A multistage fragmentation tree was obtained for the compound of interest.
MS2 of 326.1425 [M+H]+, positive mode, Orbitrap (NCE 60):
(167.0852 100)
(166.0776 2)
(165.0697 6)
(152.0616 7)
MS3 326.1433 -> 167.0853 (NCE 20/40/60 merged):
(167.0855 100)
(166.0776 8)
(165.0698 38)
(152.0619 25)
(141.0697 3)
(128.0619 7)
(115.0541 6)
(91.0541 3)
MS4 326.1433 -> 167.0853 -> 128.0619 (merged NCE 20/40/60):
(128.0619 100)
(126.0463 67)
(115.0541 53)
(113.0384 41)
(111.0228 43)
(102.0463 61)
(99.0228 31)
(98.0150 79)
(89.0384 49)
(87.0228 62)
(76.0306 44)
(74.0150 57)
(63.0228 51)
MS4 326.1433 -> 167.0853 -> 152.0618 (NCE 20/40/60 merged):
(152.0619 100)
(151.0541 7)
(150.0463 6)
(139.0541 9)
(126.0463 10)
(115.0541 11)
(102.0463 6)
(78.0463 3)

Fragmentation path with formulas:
C17H20N5S+ -(C4H9N5S)-> C13H11+ -(C3H3)-> C10H8+
C17H20N5S+ -(C4H9N5S)-> C13H11+ -(CH3)-> C12H8+
Formula: C17H19N5S
Smiles: c1cccc(-c2ccc(CNCCSc3nnnn3C)cc2)c1
